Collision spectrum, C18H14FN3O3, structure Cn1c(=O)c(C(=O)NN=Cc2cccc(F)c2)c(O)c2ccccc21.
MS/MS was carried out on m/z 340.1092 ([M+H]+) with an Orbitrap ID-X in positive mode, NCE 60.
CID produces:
|m/e|relative abundance|Ion|
|-----|-----|-----|
|220.062|0.609||
|139.067|0.487|C7H8FN2+|
|134.061|1.000||
|106.065|0.440|C7H8N+|
|57.070|0.494||
